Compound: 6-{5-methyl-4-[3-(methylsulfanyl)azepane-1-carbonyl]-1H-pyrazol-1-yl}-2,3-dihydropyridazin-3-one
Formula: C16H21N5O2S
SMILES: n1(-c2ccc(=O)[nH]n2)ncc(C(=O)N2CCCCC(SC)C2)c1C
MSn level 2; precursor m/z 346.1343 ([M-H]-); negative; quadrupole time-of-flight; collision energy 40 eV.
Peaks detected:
# > 30 %
346.1343 [C16H20N5O2S-]
# 5–30 %
145.0376, 145.0419 [C8H5N2O-], 147.0440, 204.1157, 244.0831 [C11H10N5O2-], 298.1246
# ≤ 5 %
110.0360, 202.0994 [C11H12N3O-], 230.0598, 230.1314
CCS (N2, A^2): 266.4
